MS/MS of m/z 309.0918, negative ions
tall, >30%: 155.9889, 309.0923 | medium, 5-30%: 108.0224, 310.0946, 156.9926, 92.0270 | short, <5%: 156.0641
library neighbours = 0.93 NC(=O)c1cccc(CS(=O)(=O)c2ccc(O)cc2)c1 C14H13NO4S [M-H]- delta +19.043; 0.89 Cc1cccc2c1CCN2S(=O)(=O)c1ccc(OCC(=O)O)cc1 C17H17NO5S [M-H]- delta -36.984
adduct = [M-H]-
candidate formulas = C12H12F2N6O2 (+0.3 ppm), C14H18N2O4S (+1.1 ppm), C13H23ClO4S (-4.8 ppm); 56 CHNOPSFCl formulas within 10 ppm
formula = C14H18N2O4S
groups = sulfone; phenol; benzene ring
smiles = CC(c1nc(C(C)(C)C)no1)S(=O)(=O)c1ccc(O)cc1
instrument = Bruker timsTOF Pro 2
collision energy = 20 eV
ccs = 171.2
